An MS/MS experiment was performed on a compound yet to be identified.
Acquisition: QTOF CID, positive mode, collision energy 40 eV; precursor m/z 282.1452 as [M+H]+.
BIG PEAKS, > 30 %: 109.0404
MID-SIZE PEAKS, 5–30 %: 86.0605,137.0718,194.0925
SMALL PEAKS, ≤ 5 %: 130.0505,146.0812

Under [M+H]+, neutral M equals 282.1452 - 1.0073 = 281.1379 Da.
10 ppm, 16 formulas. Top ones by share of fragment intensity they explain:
C13H19N3O4 +1.3 ppm, 100%
C11H24NO5P -4.6 ppm, 100%
C12H24ClNO4 -5.2 ppm, 97%
C11H16FN7O -7.5 ppm, 98%
Result: C13H19N3O4 (+1.3 ppm, RDBE 6). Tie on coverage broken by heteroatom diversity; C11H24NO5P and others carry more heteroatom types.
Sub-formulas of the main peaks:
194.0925 C9H12N3O2+, loss of C4H8O2
137.0718 C7H9N2O+, loss of C6H11NO3
130.0505 C5H8NO3+, loss of C8H12N2O
109.0404 C5H5N2O+, loss of C8H15NO3
86.0605 C4H8NO+, loss of C9H12N2O3
Substructure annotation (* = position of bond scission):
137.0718 *C(=O)c1cc(C)nn1CC
109.0404 *C(=O)c1cc(C)nn1*
86.0605 *C1COCCN1*
Verdict: CCn1nc(C)cc1C(=O)N1CCOCC1CC(=O)O (formula C13H19N3O4).
